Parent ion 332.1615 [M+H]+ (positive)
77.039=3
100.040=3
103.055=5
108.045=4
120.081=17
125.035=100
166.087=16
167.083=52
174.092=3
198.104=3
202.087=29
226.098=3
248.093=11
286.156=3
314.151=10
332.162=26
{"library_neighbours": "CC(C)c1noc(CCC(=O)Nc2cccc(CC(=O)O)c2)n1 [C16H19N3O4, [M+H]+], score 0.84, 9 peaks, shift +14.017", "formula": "C17H21N3O4", "precursor_ion": "C17H22N3O4+", "fragments": "202.087 C12H12NO2+, 167.083 C8H11N2O2+, 125.035 C5H5N2O2+", "smiles": "CC(C)c1noc(CCC(=O)Nc2ccc(C(C)C(=O)O)cc2)n1", "instrument": "Bruker timsTOF Pro 2", "collision_energy": "20/40/60 eV combined", "ccs": "188.3"}
